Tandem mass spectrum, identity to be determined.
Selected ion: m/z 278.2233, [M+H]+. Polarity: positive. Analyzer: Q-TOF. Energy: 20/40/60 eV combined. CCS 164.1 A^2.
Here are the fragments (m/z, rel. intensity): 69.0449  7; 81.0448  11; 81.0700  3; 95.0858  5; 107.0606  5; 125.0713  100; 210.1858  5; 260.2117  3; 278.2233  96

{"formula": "C16H27N3O", "smiles": "n1(CC(O)CN2CCCC2C2CCCCC2)cccn1"}
